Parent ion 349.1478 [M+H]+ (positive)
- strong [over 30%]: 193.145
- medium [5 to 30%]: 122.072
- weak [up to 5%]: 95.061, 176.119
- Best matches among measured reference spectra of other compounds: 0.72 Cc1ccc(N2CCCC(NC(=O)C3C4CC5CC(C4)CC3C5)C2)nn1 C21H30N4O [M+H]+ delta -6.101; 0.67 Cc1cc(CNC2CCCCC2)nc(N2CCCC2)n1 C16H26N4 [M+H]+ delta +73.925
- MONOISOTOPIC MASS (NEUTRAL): 348.1398
- Candidate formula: C17H18F2N4O2
- Assigned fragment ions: 122.072 C6H8N3+
- Interpret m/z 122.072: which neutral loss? C11H11F2NO2
- Predicted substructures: amide; phenol; benzene ring; piperidine; pyrimidine; aryl fluoride
- Top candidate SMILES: C1CN(c2cc(C)ncn2)CCC1NC(=O)c1c(O)cc(F)cc1F
- Which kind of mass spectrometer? Bruker timsTOF Pro 2
- CE: 40 eV
- CCS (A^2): 185.6
